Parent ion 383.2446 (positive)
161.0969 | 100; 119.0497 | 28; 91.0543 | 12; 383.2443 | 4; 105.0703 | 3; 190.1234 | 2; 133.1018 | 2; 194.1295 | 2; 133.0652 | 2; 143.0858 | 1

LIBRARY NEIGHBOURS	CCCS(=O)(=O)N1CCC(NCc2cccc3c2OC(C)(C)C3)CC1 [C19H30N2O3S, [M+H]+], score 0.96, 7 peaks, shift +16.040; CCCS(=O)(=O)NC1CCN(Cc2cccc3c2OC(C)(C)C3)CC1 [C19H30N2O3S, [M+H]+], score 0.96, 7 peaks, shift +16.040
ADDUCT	[M+H]+
FORMULA	C22H30N4O2
DIAGNOSTIC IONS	91.0543 = benzyl/tropylium
SMILES	Cc1c(C2C(CNCc3cccc4c3OC(C)(C)C4)CC(=O)N2C)cnn1C
INSTRUMENT	Bruker timsTOF Pro 2
COLLISION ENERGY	20/40/60 eV combined
CCS	195.0
